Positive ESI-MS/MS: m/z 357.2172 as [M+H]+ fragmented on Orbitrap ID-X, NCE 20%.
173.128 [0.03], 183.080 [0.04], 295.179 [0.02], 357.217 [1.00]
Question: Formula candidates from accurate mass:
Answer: C21H28N2O3 (-0.2 ppm), C12H30FN6O3P (-0.5 ppm), C18H32ClF3O (+1.5 ppm), C18H29FN2O4 (-3.4 ppm), C18H35ClF2S (-4.7 ppm); 20 CHNOPSFCl formulas within 5 ppm
Question: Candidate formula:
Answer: C21H28N2O3
Question: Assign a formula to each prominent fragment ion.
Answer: 183.080 C13H11O+, 173.128 C8H17N2O2+
Question: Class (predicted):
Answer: Benzenoids > Benzene and substituted derivatives > Diphenylethers
Question: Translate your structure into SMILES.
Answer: OCCOCCN1CCN(Cc2cccc(Oc3ccccc3)c2)CC1
